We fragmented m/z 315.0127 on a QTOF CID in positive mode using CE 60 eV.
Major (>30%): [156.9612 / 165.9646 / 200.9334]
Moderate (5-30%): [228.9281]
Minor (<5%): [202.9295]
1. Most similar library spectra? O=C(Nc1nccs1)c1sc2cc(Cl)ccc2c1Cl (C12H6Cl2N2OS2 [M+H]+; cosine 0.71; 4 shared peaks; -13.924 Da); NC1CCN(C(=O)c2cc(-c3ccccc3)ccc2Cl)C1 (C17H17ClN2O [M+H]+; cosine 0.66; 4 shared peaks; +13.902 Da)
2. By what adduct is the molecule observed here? [M+H]+
3. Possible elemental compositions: C8H15Cl2F2O4P (+0.4 ppm), C13H12Cl2N2OS (+2.2 ppm), C11H8ClFN4O2S (+4.4 ppm), C11H7F5O3S (+5.8 ppm); 95 CHNOPSFCl formulas within 10 ppm
4. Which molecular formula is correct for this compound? C13H12Cl2N2OS
5. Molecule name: 1-(3,6-dichloro-1-benzothiophene-2-carbonyl)pyrrolidin-3-amine
6. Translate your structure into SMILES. NC1CCN(C(=O)c2sc3cc(Cl)ccc3c2Cl)C1
